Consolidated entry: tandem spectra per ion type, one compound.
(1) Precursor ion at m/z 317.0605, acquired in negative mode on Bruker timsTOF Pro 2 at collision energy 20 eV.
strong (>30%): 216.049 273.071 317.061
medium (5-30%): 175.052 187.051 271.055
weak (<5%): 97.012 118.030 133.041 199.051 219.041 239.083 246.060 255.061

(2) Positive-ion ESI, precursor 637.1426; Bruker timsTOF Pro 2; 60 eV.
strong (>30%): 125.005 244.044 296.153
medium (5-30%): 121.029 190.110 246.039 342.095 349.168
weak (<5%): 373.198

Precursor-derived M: 318.0678 from 317.0605 as [M-H]-; 318.0677 from 637.1426 as [2M+H]+.
Question: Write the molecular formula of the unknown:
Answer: C15H14N2O4S
Question: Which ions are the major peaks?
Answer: from the [2M+H]+ precursor, 244.044 C13H10NO2S+; 125.005 C6H5OS+
Question: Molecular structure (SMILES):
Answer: Cc1csc(C(=O)Nc2ccc(C(=O)NCC(=O)O)cc2)c1
Question: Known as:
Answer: 2-{[4-(4-methylthiophene-2-amido)phenyl]formamido}acetic acid
